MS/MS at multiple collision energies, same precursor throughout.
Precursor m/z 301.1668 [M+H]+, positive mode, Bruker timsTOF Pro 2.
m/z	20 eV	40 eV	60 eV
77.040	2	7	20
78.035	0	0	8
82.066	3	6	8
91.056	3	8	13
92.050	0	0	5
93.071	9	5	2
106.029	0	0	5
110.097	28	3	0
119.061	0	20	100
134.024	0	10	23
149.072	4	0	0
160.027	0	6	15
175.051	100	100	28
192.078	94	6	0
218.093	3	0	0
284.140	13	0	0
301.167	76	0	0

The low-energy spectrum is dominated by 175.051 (C9H7N2O2+), the high-energy spectrum by 119.061 (C7H7N2+).
Fragments	284.140 C16H18N3O2+, 192.078 C9H10N3O2+, 175.051 C9H7N2O2+, 160.027 C8H4N2O2+, 134.024 C7H4NO2+, 119.061 C7H7N2+, 110.097 C7H12N+, 91.056 C7H7+
Formula	C16H20N4O2
Smiles	Cn1cc(-c2ccoc2C(=O)NC2CC(N)C23CCC3)cn1
